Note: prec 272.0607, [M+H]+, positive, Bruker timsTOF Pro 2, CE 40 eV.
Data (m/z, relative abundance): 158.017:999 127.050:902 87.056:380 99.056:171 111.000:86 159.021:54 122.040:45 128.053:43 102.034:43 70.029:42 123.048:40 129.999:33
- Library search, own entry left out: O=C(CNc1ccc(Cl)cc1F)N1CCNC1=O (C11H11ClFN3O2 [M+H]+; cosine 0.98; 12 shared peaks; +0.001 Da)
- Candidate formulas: C9H7F6N3 (-3.7 ppm), C11H11ClFN3O2 (+3.8 ppm), C9H7F2N5O3 (+6.4 ppm), C6H12Cl2FN7 (+7.0 ppm); 31 CHNOPSFCl formulas within 10 ppm
- Suggest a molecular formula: C11H11ClFN3O2
- Parent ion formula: C11H12ClFN3O2+
- Give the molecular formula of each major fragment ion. 158.017 C7H6ClFN+; 127.050 C5H7N2O2+; 87.056 C3H7N2O+
- Which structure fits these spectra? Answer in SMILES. C(Nc1cccc(Cl)c1F)C(=O)N1CCNC1=O
